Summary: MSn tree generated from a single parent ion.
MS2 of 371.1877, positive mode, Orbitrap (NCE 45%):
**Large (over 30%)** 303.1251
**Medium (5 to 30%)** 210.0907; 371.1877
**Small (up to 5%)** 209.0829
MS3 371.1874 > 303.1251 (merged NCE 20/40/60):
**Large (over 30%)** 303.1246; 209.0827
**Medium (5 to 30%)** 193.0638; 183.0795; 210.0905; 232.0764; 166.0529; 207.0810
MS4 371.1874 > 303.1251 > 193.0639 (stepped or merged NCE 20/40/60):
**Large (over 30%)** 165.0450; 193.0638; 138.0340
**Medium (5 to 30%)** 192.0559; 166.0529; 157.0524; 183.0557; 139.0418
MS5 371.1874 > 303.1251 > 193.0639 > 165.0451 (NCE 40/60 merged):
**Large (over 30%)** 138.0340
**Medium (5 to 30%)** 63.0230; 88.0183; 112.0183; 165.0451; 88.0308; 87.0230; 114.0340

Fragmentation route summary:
C23H23N4O+ -(C5H8)-> C18H15N4O+
{"adduct": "[M+H]+", "formula": "C23H22N4O", "smiles": "Nc1ncnc2c1c(-c1ccc(Oc3ccccc3)cc1)cn2C1CCCC1"}
